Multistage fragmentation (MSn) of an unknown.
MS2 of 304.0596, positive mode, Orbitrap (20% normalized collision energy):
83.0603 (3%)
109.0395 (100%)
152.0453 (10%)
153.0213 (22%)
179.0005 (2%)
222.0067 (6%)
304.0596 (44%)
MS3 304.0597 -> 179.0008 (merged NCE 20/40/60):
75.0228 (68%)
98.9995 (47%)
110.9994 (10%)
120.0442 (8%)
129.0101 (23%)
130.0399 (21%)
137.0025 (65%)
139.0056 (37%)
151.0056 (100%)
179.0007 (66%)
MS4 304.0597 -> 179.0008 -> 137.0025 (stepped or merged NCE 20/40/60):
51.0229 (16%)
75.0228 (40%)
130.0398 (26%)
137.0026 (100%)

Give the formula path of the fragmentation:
C13H11ClN5O2+ -(C5H7N3O)-> C8H4ClN2O+ -(CNO)-> C7H4ClN+
ADDUCT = [M+H]+
FORMULA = C13H10ClN5O2
SMILES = Cn1nccc1C(=O)Nc1nnc(-c2ccccc2Cl)o1
